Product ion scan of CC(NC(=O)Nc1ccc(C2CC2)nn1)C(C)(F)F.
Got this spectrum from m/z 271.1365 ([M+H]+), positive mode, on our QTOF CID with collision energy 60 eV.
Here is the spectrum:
<mz_values>65.0388 79.0292 80.0498 81.0447 82.0524 82.0646 92.0495 93.0567 94.0643 108.0679 109.0761 110.0711 117.0446 119.0606 134.0707 136.0867</mz_values>
<intensity_values>21 68 49 34 39 18 100 52 17 15 28 34 18 47 15 69</intensity_values>
